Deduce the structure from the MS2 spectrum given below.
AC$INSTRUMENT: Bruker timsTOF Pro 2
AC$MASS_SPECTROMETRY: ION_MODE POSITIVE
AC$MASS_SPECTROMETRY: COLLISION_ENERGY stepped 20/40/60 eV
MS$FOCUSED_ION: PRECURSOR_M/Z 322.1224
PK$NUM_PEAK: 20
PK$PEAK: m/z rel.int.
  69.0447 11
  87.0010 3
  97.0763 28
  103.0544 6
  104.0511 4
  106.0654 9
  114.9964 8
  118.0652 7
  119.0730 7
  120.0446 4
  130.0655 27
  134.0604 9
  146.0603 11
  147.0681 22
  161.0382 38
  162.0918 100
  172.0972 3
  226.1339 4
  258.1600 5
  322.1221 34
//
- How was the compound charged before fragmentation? [M+H]+
- Molecular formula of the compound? C15H19N3O3S
- Connectivity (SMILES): c12c(cccc1OC)CCCN2S(=O)(=O)c1cncn1CC
- Title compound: 1-[(1-ethyl-1H-imidazol-5-yl)sulfonyl]-8-methoxy-1,2,3,4-tetrahydroquinoline
